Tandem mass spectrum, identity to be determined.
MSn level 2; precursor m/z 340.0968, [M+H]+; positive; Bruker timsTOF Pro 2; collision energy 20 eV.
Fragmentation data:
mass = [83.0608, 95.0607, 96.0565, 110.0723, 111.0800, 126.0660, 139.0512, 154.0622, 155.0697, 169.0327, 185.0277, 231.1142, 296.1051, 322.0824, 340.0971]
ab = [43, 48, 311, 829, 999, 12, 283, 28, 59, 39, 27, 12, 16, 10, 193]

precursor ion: C14H18N3O5S+
fragments: 139.0512 C6H7N2O2+, 110.0723 C5H8N3+, 96.0565 C4H6N3+, 95.0607 C5H7N2+, 83.0608 C4H7N2+
formula: C14H17N3O5S
groups: carboxylic acid; methoxy; sulfonamide; benzene ring; pyrazole
smiles: COc1ccc(C)cc1S(=O)(=O)NC(C(=O)O)c1ccnn1C
